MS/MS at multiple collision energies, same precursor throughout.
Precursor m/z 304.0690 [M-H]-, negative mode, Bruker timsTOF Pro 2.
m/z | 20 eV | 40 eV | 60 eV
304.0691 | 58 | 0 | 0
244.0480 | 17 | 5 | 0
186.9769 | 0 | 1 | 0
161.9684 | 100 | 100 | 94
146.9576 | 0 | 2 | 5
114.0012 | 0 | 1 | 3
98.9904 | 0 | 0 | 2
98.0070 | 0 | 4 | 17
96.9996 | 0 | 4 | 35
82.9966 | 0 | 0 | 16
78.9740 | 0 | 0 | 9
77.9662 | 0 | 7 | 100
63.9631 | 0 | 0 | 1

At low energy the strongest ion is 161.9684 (C4H4NO2S2-), but at high energy 77.9662 (NO2S-) outgrows it.
formula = C12H19NO4S2
smiles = CC(C)(C)CC(CC(=O)O)NS(=O)(=O)c1ccsc1
